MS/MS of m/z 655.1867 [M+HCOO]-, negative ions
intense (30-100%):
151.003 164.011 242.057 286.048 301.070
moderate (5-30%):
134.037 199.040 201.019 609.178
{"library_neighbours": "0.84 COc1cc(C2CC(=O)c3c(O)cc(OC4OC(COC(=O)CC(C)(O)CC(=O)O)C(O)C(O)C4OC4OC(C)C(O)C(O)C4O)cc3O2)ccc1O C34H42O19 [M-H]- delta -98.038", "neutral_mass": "610.1898", "formula": "C28H34O15", "fragments": "301.070 C16H13O6-; 286.048 C15H10O6-; 242.057 C14H10O4-; 201.019 C11H5O4-; 164.011 C8H4O4-; 151.003 C7H3O4-; 134.037 C8H6O2-", "class": "Flavonoid glycosides", "smiles": "COc1ccc(C2CC(=O)c3c(O)cc(OC4OC(COC5OC(C)C(O)C(O)C5O)C(O)C(O)C4O)cc3O2)cc1O", "name": "hesperidin", "instrument": "Orbitrap ID-X", "collision_energy": "NCE 15/20/60 merged"}
